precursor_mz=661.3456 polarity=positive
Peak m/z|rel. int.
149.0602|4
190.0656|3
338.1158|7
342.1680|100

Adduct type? [2M+Na]+. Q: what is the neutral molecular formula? C18H25NO4. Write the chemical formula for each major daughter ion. 342.1680 C18H25NNaO4+, 149.0602 C9H9O2+. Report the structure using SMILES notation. c1(C(=O)N2CCC(OCC3CCCO3)CC2)cccc(CO)c1. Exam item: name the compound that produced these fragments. (3-{4-[(oxolan-2-yl)methoxy]piperidine-1-carbonyl}phenyl)methanol. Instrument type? Bruker timsTOF Pro 2. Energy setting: stepped 20/40/60 eV. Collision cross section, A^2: 247.7.
